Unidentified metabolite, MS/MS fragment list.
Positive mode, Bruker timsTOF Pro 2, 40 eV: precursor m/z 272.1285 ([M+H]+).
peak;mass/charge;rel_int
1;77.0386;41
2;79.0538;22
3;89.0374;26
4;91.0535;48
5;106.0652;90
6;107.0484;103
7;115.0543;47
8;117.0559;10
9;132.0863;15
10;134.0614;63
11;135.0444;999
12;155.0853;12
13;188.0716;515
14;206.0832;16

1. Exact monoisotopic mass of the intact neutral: 271.1208
2. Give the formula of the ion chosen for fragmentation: C16H18NO3+
3. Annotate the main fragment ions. 188.0716 C11H10NO2+; 135.0444 C8H7O2+; 134.0614 C8H8NO+; 107.0484 C7H7O+; 106.0652 C7H8N+; 91.0535 C7H7+; 77.0386 C6H5+
4. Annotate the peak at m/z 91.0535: C7H7+
5. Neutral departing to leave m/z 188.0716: C5H8O
6. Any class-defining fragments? 91.0535 = benzyl/tropylium, 77.0386 = phenyl
7. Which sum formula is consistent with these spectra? C16H17NO3
8. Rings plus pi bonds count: 9
9. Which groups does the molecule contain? carboxylic acid; amide; benzene ring
10. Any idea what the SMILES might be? O=C(O)c1cccc(CNC(=O)C2CC3C=CC2C3)c1
